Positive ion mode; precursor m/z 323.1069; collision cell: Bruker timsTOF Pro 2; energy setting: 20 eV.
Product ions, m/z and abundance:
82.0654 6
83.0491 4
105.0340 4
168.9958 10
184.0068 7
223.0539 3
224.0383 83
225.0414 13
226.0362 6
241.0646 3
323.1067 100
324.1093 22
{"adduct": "[M+H]+", "neutral_mass": "322.0987", "fragments": "224.0383 C10H10NO3S+, 184.0068 C7H6NO3S+, 168.9958 C7H5O3S+, 83.0491 C5H7O+, 82.0654 C5H8N+", "formula": "C15H18N2O4S", "smiles": "C=CCNS(=O)(=O)c1cccc(C(=O)N2C3COCC2C3)c1"}
